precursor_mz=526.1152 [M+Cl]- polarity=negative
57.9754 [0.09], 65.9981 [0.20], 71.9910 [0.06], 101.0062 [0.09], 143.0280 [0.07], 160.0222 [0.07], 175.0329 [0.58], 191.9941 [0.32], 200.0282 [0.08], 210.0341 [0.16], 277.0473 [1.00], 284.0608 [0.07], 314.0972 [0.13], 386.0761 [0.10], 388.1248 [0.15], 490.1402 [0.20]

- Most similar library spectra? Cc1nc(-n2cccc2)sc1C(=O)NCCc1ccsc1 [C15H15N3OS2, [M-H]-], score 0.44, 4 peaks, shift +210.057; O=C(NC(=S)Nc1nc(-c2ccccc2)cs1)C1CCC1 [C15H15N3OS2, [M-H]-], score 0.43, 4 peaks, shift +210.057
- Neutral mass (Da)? 491.1450
- Possible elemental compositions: C19H30ClF4N3OS2 (+0.6 ppm), C16H26ClN9O5S (-1.7 ppm), C25H25N5O2S2 (+1.7 ppm), C32H26ClNS (-3.4 ppm); 177 CHNOPSFCl formulas within 5 ppm
- Suggest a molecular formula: C25H25N5O2S2
- Which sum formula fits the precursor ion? C25H25ClN5O2S2-
- Formula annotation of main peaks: 314.0972 C16H16N3O2S-, 277.0473 C13H13N2OS2-, 210.0341 C8H8N3O2S-, 101.0062 C4H5OS-
- Index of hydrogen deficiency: 16
- Functional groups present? amide, thioether, benzene ring, thiazole, pyrimidine
- Top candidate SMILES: C(Cc1ccccc1)n1c(N)cc(=O)nc1SC(CC)C(=O)Nc1nc(-c2ccccc2)cs1
- Instrument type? Orbitrap ID-X, MSn scans merged into one pseudo-MS2
- Which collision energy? NCE 15/20/40/60 merged
